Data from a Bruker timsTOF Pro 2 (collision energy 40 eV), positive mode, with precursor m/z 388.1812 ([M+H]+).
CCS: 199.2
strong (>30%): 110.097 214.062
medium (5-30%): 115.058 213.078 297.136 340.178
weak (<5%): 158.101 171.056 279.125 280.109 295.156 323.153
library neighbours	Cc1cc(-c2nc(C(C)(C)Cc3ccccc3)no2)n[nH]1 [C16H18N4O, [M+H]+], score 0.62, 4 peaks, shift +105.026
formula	C19H25N5O2S
fragments	340.178 C18H22N5O2+; 297.136 C16H17N4O2+; 279.125 C16H15N4O+; 214.062 C11H8N3O2+; 213.078 C11H9N4O+; 158.101 C8H16NS+; 115.058 C6H11S+; 110.097 C7H12N+
smiles	CSC1(CNC(=O)c2cc(C(N)=O)n(-c3ccccc3)n2)CCN(C)CC1
name	N3-{[1-methyl-4-(methylsulfanyl)piperidin-4-yl]methyl}-1-phenyl-1H-pyrazole-3,5-dicarboxamide
